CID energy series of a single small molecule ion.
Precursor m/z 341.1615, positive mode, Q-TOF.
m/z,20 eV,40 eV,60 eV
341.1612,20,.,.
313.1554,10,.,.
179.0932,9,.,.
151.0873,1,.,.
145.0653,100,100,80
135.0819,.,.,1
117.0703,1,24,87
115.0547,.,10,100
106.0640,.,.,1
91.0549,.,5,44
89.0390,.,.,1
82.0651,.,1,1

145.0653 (C10H9O+) rules the low-energy spectrum, and 115.0547 (C9H7+) rules the high-energy one.
1. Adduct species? [M+H]+
2. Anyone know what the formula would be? C18H20N4O3
3. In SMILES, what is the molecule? O=C(NC1CC(C(=O)O)CC1n1ccnn1)c1ccc2c(c1)CCC2
